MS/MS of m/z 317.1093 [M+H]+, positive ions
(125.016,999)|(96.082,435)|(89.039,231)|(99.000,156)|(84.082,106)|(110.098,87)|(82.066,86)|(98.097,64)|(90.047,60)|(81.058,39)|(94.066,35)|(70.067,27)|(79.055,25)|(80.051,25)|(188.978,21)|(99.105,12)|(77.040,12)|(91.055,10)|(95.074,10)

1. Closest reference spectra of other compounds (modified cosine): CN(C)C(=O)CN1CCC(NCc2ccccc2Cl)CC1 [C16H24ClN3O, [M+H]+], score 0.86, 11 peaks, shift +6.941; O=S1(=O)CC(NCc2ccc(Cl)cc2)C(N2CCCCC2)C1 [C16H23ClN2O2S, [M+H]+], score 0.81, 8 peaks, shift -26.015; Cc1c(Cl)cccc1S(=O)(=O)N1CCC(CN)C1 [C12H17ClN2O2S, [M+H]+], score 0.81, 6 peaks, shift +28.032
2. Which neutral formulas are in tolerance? C11H24O6S2 (+1.9 ppm), C14H21ClN2O2S (+2.5 ppm), C11H19ClF2N2O4 (+6.0 ppm); 62 CHNOPSFCl formulas within 10 ppm
3. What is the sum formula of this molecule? C14H21ClN2O2S
4. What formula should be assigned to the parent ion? C14H22ClN2O2S+
5. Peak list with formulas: 125.016 C7H6Cl+; 110.098 C7H12N+; 98.097 C6H12N+; 96.082 C6H10N+; 90.047 C7H6+; 89.039 C7H5+; 84.082 C5H10N+; 82.066 C5H8N+
6. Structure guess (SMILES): CN1CCCC(CNS(=O)(=O)c2cccc(C)c2Cl)C1
7. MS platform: Bruker timsTOF Pro 2
8. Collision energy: 60 eV
9. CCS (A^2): 176.1
